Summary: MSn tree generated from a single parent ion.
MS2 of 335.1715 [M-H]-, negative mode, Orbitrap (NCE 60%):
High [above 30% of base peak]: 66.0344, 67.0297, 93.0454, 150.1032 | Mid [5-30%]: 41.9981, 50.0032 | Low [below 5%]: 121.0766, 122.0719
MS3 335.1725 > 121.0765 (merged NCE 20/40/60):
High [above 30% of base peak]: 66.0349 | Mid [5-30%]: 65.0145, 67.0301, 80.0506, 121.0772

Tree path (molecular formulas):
C16H23N4O4- -(C9H14N2O4)-> C7H9N2-
Formula: C16H24N4O4
Smiles: CC1CN(C(=O)N2CCC(n3ccc(C(=O)O)n3)CC2)CC(C)O1
